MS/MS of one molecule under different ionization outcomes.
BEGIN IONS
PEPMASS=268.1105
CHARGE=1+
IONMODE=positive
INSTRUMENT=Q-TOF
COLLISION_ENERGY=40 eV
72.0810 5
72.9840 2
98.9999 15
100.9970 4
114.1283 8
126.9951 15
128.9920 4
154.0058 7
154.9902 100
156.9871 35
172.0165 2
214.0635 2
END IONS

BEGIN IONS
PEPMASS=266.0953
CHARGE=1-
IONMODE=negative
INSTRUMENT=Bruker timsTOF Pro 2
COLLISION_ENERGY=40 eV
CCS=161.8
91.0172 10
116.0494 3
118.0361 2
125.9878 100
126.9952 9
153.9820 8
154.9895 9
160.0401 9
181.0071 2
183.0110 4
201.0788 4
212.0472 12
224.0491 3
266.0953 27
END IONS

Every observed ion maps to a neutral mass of 267.1032 from 268.1105 as [M+H]+; 267.1026 from 266.0953 as [M-H]-.
formula: C14H18ClNO2
fragments: from the [M-H]- precursor, 212.0472 C10H11ClNO2-, 154.9895 C7H4ClO2-, 126.9952 C6H4ClO-, 125.9878 C6H3ClO-, 91.0172 C6H3O-
smiles: CCCN(CC1CC1)C(=O)c1ccc(Cl)cc1O
